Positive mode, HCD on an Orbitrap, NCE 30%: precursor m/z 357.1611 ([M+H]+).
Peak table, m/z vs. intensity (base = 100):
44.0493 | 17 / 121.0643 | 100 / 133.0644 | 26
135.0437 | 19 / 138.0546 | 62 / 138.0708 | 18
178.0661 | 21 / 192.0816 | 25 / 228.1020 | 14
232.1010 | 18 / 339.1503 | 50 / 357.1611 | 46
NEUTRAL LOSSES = H2O (water) to 339.1503
FORMULA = C20H21FN2O3
GROUPS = amide, lactam, benzene ring, aryl fluoride
SMILES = Cc1ccc(OCC(=O)NCC2CC(=O)N(c3ccc(F)cc3)C2)cc1
